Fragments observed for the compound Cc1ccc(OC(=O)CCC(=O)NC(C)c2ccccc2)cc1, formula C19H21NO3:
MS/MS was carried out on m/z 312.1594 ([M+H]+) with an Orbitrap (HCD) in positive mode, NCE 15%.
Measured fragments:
<peaks>
mz:100.0391 int:1.00 [C4H6NO2+]
mz:105.0696 int:0.70 [C8H9+]
mz:191.0701 int:0.10 [C11H11O3+]
mz:204.1019 int:0.15 [C12H14NO2+]
mz:208.0969 int:0.09 [C11H14NO3+]
mz:312.1594 int:0.03 [C19H22NO3+]
</peaks>
